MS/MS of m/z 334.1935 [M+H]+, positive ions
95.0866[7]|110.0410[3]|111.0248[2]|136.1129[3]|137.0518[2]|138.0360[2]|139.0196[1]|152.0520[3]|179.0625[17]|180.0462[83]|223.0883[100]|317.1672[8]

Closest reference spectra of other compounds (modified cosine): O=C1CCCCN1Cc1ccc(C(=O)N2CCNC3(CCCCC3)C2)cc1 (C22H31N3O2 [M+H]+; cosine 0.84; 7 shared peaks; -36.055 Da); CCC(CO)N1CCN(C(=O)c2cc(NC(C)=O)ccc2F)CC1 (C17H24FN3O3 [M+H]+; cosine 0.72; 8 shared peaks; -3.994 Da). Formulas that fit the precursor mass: C18H24FN3O2 (+2.9 ppm), C13H24F5N3O (+6.8 ppm), C17H32ClNOS (-9.3 ppm); 27 CHNOPSFCl formulas within 10 ppm. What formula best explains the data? C18H24FN3O2. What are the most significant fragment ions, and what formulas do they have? 317.1672 C18H22FN2O2+, 223.0883 C11H12FN2O2+, 180.0462 C9H7FNO2+, 179.0625 C9H8FN2O+, 95.0866 C7H11+. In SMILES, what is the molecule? CC(=O)Nc1ccc(F)c(C(=O)N2CCNC3(CCCCC3)C2)c1. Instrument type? Bruker timsTOF Pro 2. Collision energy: 40 eV. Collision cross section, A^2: 180.1.
